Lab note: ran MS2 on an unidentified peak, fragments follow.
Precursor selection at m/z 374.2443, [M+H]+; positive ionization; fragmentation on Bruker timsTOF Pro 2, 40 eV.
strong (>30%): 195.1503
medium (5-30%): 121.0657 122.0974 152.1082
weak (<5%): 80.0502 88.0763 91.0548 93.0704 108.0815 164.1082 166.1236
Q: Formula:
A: C21H31N3O3
Q: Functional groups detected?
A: amide; methoxy; secondary amine; tertiary amine; benzene ring; piperidine; pyrrolidine
Q: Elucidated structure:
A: COc1ccccc1CN(C)C(=O)CN1CC2(CCNCC2)C2COCC21
